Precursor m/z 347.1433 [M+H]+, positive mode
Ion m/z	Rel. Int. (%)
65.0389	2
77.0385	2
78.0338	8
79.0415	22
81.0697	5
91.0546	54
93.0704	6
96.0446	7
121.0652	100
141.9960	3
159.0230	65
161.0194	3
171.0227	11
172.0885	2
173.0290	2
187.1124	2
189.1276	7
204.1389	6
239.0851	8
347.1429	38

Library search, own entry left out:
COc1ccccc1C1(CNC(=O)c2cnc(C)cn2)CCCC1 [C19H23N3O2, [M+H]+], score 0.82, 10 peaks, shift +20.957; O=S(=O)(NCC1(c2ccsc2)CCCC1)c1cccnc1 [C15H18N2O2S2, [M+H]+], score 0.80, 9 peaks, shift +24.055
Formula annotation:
C18H22N2O3S
Can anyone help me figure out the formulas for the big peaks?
239.0851 C11H15N2O2S+, 121.0652 C8H9O+, 91.0546 C7H7+, 79.0415 C5H5N+, 78.0338 C5H4N+
Marker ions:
77.0385 = phenyl
Translate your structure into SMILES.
COc1ccccc1C1(CNS(=O)(=O)c2cccnc2)CCCC1
Which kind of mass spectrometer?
Bruker timsTOF Pro 2
Energy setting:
stepped 20/40/60 eV
Collision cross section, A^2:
177.2
